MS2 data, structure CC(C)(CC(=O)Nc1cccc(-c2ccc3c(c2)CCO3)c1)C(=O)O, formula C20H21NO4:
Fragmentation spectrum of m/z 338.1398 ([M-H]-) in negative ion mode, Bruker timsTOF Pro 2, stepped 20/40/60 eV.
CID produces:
| m/z | RelativeIntensity |
| ---: | ---: |
| 83.050 | 6 |
| 109.029 | 3 |
| 127.040 | 28 |
| 209.084 | 5 |
| 210.093 | 100 |
| 294.151 | 16 |
| 320.130 | 19 |
| 338.141 | 59 |
CCS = 193.2
